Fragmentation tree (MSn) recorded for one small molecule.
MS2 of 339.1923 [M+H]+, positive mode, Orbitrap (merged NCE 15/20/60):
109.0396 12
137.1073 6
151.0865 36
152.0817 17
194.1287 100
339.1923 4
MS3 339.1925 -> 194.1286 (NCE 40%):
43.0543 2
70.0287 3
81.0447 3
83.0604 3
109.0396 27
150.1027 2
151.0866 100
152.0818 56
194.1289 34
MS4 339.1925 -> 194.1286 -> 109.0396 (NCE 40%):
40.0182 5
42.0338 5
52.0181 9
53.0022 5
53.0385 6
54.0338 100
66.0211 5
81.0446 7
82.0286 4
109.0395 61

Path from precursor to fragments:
C18H23N6O+ -(C8H7N3)-> C10H16N3O+ -(C5H11N)-> C5H5N2O+
Q: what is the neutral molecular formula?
C18H22N6O
Molecular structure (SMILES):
CC(C)c1cc(C(=O)NCCn2cc(-c3ccccc3)nn2)n(C)n1
